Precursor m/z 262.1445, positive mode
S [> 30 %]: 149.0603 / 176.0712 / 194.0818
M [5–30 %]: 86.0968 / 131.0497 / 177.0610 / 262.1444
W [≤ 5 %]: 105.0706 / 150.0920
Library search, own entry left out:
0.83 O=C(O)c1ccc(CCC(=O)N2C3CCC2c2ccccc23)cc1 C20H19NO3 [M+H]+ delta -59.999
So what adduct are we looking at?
[M+H]+
Suggest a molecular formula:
C15H19NO3
Contained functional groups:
carboxylic acid; amide; benzene ring
Structure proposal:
CC1(NC(=O)CCc2ccc(C(=O)O)cc2)CCC1
Instrument:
Bruker timsTOF Pro 2
Energy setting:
20 eV
Collision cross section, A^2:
165.0
